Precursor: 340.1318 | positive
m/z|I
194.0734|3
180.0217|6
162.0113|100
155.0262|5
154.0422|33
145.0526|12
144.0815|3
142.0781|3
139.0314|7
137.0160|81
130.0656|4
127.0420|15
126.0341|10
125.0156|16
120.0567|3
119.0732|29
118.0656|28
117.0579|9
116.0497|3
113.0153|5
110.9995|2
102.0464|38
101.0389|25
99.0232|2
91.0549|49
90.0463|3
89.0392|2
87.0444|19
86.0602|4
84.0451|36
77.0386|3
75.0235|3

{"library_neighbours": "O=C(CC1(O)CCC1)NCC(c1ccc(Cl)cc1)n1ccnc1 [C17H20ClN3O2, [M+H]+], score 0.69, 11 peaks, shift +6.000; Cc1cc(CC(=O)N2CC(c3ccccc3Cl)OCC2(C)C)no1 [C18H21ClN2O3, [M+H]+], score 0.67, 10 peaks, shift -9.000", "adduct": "[M+H]+", "neutral_mass": "339.1237", "candidate_formulas": "C17H22ClNO4 (+2.3 ppm), C21H16F3N (+3.1 ppm), C15H18FN3O5 (+4.3 ppm), C12H19F6NO3 (-7.0 ppm); 59 CHNOPSFCl formulas within 10 ppm", "formula": "C17H22ClNO4", "fragments": "162.0113 C9H5ClN+, 154.0422 C8H9ClN+, 137.0160 C8H6Cl+, 119.0732 C8H9N+, 118.0656 C8H8N+, 102.0464 C8H6+, 91.0549 C7H7+, 84.0451 C4H6NO+", "smiles": "CC1COC(c2ccccc2Cl)CN1C(=O)CC1OCCCO1", "name": "1-[2-(2-chlorophenyl)-5-methylmorpholin-4-yl]-2-(1,3-dioxan-2-yl)ethan-1-one", "instrument": "Bruker timsTOF Pro 2", "collision_energy": "60 eV", "ccs": "170.8"}
